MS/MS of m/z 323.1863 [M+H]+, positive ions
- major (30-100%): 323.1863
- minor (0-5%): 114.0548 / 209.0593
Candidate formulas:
C11H23F5N4O (-0.6 ppm), C19H22N4O (-1.0 ppm), C18H26O5 (+3.1 ppm), C16H28F2O2S (+3.8 ppm); 13 CHNOPSFCl formulas within 5 ppm
Best-fit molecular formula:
C19H22N4O
Deduce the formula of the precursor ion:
C19H23N4O+
Best-matching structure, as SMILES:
Cc1c(-c2cccc(NC(=O)CC(C)(C)C)c2)nc2ncccn12
Instrument:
Orbitrap ID-X
Which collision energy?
NCE 20%
